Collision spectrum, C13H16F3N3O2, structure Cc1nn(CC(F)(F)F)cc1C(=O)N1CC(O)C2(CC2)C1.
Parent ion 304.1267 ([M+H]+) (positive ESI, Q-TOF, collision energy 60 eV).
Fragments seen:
mz,intensity,formula
191.044,100,C7H6F3N2O+
171.038,25,
122.048,6,C6H6N2O+
121.040,8,C6H5N2O+
110.022,10,
94.053,7,C5H6N2+
83.010,7,C2H2F3+
82.029,7,C4H4NO+
